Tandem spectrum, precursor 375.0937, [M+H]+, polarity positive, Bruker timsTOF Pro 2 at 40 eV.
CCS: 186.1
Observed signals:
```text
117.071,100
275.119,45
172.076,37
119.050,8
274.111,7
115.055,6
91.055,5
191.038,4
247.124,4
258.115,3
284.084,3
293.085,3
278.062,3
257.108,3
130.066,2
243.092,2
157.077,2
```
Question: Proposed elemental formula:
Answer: C19H19ClN2O2S
Question: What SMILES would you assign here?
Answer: Cc1ccc(-c2cnc(CNc3cc(CS(C)=O)ccc3Cl)o2)cc1
